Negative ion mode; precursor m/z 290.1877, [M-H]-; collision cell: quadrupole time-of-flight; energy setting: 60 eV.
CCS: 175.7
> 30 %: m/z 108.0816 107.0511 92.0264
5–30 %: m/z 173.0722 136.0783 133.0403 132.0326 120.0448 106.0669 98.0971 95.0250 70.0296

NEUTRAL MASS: 291.1947
PRECURSOR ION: C16H24N3O2-
FORMULA: C16H25N3O2
RDBE: 6
NAME: 1-(2-methylpropyl)-4-[2-(propan-2-yl)-1H-pyrrole-3-carbonyl]piperazin-2-one
SMILES: [nH]1ccc(C(=O)N2CCN(CC(C)C)C(=O)C2)c1C(C)C
